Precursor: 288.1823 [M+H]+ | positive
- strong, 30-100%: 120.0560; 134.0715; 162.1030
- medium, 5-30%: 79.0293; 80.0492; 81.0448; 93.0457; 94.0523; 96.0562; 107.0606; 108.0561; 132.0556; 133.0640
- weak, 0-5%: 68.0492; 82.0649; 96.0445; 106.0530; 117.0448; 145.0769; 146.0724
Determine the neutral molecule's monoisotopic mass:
287.1746
Formula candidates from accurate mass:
C15H21N5O (+1.4 ppm), C15H29NS2 (+3.1 ppm), C13H26N3O2P (-4.3 ppm), C10H21F4N5 (+6.0 ppm), C14H25NO5 (+6.1 ppm); 9 CHNOPSFCl formulas within 10 ppm
Assigned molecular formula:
C15H21N5O
State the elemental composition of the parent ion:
C15H22N5O+
Proposed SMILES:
Cc1cc(CN(C)CC2CCCN2c2cccnn2)on1
MS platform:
Bruker timsTOF Pro 2
Which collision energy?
60 eV
CCS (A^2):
160.9
